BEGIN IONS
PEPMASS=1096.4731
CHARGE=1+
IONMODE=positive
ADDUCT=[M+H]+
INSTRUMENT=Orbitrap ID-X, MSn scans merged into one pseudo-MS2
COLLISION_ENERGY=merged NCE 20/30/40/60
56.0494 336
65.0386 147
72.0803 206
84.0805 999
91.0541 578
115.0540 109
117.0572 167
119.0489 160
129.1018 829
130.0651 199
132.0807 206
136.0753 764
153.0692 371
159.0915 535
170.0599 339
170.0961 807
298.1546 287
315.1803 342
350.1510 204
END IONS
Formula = C54H69N11O10S2
Fragments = 170.0961 C12H12N+, 159.0915 C10H11N2+, 136.0753 C8H10NO+, 91.0541 C7H7+, 56.0494 C3H6N+
Diagnostic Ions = 159.0915 = tryptophan immonium, 136.0753 = tyrosine immonium, 130.0651 = indolylmethyl (quinolinium), 91.0541 = benzyl/tropylium
Smiles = O=C1NC(C(=O)NC(C(N)=O)C(C)O)CSSCC(NC(=O)C(N)Cc2ccc3ccccc3c2)C(=O)NC(Cc2ccc(O)cc2)C(=O)NC(Cc2c[nH]c3ccccc23)C(=O)NC(CCCCN)C(=O)NC1C(C)C
Name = Lanreotide
